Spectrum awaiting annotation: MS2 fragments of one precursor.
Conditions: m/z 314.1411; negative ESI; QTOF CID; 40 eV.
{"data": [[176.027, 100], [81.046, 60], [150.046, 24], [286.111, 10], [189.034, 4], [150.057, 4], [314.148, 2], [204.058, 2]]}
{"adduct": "[M-H]-", "neutral_losses": "C2H4 (ethylene) to 286.111", "formula": "C16H18FN5O", "groups": "amide, benzene ring, imidazole, pyrazole, aryl fluoride", "smiles": "CCn1nc(C)cc1C(=O)Nc1nc2ccc(F)cc2n1CC"}
